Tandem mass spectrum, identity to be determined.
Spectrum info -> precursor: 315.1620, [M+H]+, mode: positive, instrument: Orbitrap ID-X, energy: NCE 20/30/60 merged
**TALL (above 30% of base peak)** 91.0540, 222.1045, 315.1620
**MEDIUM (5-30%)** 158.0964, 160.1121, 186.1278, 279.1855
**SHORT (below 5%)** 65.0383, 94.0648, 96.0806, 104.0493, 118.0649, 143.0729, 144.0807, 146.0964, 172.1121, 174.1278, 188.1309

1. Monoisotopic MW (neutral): 314.1550
2. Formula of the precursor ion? C19H24ClN2+
3. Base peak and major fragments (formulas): 279.1855 C19H23N2+; 222.1045 C13H17ClN+; 186.1278 C13H16N+; 172.1121 C12H14N+; 160.1121 C11H14N+; 158.0964 C11H12N+; 96.0806 C6H10N+; 91.0540 C7H7+
4. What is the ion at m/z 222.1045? C13H17ClN+
5. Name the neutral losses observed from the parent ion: ClH (hydrogen chloride) to 279.1855
6. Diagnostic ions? 91.0540 = benzyl/tropylium
7. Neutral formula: C19H23ClN2
8. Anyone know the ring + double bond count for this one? 9
9. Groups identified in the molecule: tertiary amine; aniline nitrogen; benzene ring; piperidine
10. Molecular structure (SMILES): ClC1(CNc2ccccc2)CCN(Cc2ccccc2)CC1
